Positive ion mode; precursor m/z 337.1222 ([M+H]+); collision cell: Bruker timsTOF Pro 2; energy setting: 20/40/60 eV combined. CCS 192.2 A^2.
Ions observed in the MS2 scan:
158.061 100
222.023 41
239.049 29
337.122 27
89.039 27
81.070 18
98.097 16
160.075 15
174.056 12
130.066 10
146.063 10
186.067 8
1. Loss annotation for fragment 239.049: C6H10O
2. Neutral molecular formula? C16H20N2O4S
3. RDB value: 8
4. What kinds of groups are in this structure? sulfonamide, benzene ring
5. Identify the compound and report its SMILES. Cc1nc(-c2ccc(S(=O)(=O)NCC3CCCCO3)cc2)co1
